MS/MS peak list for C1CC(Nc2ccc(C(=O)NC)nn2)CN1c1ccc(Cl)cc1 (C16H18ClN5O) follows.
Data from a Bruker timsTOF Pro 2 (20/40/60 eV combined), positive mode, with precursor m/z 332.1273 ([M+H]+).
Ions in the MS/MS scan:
LARGE (over 30%):
332.128 [C16H19ClN5O+]
MEDIUM (5 to 30%):
177.078 [C8H9N4O+],120.056 [C6H6N3+],140.027 [C7H7ClN+],180.058 [C10H11ClN+],205.109 [C10H13N4O+],138.011 [C7H5ClN+],111.000 [C6H4Cl+]
Collision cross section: 181.3
